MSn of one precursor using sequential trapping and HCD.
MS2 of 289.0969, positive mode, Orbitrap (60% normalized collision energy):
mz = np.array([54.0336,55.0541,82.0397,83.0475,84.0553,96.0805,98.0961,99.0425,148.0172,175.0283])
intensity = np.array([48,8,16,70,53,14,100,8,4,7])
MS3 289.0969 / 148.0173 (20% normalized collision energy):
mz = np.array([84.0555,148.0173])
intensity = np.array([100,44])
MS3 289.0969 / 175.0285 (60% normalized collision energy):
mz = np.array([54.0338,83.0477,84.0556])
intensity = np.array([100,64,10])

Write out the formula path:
C10H17N4O4S+, minus C7H11NO2 gives C3H6N3O2S+
C10H17N4O4S+, minus C6H10O2 gives C4H7N4O2S+
Which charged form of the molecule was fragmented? [M+H]+
What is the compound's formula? C10H16N4O4S
Structural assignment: Cn1nncc1S(=O)(=O)N1CCC(C)(C)C1C(=O)O
